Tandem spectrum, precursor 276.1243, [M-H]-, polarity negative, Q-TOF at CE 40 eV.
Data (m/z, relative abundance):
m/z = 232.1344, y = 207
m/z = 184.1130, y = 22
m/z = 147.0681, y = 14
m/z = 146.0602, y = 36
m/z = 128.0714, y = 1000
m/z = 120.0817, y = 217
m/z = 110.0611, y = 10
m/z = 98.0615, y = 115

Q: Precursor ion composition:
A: C15H18NO4-
Q: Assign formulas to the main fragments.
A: 232.1344 C14H18NO2-, 128.0714 C6H10NO2-, 120.0817 C8H10N-
Q: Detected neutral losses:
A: CO2 (carbon dioxide) to 232.1344
Q: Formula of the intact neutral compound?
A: C15H19NO4
Q: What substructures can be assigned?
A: carboxylic acid, amide, benzene ring
Q: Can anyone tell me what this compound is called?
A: 2,4-dimethyl-5-(oxane-4-amido)benzoic acid
Q: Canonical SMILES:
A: Cc1cc(C)c(C(=O)O)cc1NC(=O)C1CCOCC1
